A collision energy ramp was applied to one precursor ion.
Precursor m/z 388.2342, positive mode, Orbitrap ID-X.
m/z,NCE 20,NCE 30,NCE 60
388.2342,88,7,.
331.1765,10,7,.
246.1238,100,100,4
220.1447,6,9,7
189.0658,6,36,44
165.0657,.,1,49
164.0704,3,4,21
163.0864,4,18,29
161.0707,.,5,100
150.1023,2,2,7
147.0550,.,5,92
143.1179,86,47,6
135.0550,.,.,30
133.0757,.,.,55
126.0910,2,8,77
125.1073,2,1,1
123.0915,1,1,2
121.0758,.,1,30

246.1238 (C13H16N3O2+) dominates at low energy and 161.0707 (C9H9N2O+) at high energy.
ADDUCT: [M+H]+
FORMULA: C20H29N5O3
SMILES: Cn1cncc1C1C(C(=O)N2CCCC(CC(N)=O)C2)CCC(=O)N1C1CC1
